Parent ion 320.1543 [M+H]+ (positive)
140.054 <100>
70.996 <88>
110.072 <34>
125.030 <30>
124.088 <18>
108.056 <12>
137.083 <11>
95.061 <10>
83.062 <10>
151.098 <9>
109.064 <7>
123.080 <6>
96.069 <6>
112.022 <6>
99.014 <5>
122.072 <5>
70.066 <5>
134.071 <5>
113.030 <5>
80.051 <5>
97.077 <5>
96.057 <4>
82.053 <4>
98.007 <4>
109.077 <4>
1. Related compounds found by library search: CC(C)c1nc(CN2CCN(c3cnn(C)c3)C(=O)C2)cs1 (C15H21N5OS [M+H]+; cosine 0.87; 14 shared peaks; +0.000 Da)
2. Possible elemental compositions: C15H21N5OS (+1.1 ppm), C20H18FN3 (-4.6 ppm), C9H21ClF3N7 (-9.0 ppm); 32 CHNOPSFCl formulas within 10 ppm
3. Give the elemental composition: C15H21N5OS
4. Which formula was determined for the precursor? C15H22N5OS+
5. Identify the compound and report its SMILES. CCCc1nc(CN2CCN(c3cnn(C)c3)C(=O)C2)cs1
6. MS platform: Bruker timsTOF Pro 2
7. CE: 60 eV
8. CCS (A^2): 177.8
